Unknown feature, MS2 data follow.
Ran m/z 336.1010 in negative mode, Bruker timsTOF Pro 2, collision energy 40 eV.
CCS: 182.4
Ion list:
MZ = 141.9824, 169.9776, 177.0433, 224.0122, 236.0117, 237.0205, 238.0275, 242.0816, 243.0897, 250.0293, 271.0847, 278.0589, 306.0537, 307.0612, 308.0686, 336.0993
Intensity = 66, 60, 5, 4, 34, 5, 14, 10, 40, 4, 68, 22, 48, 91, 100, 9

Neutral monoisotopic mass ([M-H]-): 336.1010 + 1.0073 = 337.1083 Da
Elemental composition C17H20ClNO4 (+0.6 ppm, RDBE 8), picked from 69 formulas within 10 ppm.
Fragment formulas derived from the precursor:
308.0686 C15H15ClNO4-, loss of ethylene (C2H4)
307.0612 C15H14ClNO4-, loss of C2H5
306.0537 C15H13ClNO4-, loss of C2H6
278.0589 C14H13ClNO3-, loss of C3H6O
271.0847 C15H13NO4-, loss of C2H6Cl
243.0897 C14H13NO3-, loss of C3H6ClO
236.0117 C11H7ClNO3-, loss of C6H12O
169.9776 C7H3ClO3-, loss of C10H16NO
141.9824 C6H3ClO2-, loss of C11H16NO2
Cleaved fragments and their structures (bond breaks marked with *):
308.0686 *Oc1cc(C(=O)N2CC3CC4CC3C2C4O)cc(Cl)c1O
307.0612 *Oc1cc(C(=O)N2CC3CC4CC3C2C4O)cc(Cl)c1O
306.0537 *Oc1cc(C(=O)N2CC3CC4CC3C2C4O)cc(Cl)c1O
271.0847 *Oc1cc(C(=O)N2CC3CC4CC3C2C4O)cc(*)c1O
This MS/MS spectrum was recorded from CCOc1cc(C(=O)N2CC3CC4CC3C2C4O)cc(Cl)c1O, which has the formula C17H20ClNO4.
Chiral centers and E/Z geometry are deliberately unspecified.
